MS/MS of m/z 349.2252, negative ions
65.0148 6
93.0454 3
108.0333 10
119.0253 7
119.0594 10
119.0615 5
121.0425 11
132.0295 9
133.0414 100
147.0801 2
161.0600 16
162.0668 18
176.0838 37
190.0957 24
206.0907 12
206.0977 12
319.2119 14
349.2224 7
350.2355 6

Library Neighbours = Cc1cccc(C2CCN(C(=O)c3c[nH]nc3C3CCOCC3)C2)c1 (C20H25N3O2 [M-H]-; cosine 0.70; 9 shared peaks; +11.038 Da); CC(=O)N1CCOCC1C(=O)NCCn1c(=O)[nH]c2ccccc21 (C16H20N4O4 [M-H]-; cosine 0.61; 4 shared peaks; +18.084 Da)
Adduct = [M-H]-
Candidate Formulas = C18H30N4O3 (+2.0 ppm), C13H31ClN8O (+4.4 ppm), C12H31N8O2P (+4.9 ppm), C16H27FN8 (-5.1 ppm), C18H33ClF2N2 (+7.0 ppm); 20 CHNOPSFCl formulas within 10 ppm
Formula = C18H30N4O3
Neutral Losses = CH2O (formaldehyde) to 319.2119
Groups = amide, tertiary amine, morpholine, pyrazole
Smiles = CC1CN(CCN(C)C(=O)c2c[nH]nc2C2CCOCC2)CC(C)O1
Instrument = Bruker timsTOF Pro 2
Collision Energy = 60 eV
Ccs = 189.8
